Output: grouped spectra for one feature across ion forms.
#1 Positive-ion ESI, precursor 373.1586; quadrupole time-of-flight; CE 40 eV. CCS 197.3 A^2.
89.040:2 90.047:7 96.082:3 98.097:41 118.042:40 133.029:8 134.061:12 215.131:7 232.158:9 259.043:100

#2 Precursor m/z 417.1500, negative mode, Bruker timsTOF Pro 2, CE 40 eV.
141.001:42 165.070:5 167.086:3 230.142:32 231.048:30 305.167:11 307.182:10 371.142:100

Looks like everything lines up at 372.1513 from 373.1586 as [M+H]+; 372.1518 from 417.1500 as [M+HCOO]- neutral.
Question: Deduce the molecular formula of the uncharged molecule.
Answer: C20H24N2O3S
Question: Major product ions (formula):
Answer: from the [M+H]+ precursor, 259.043 C14H11O3S+, 232.158 C14H20N2O+, 134.061 C8H8NO+, 118.042 C8H6O+, 98.097 C6H12N+
Question: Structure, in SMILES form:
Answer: CC1CC(NC(=O)c2cccc(CS(=O)(=O)c3ccccc3)c2)CCN1
Question: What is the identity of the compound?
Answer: 3-[(benzenesulfonyl)methyl]-N-(2-methylpiperidin-4-yl)benzamide
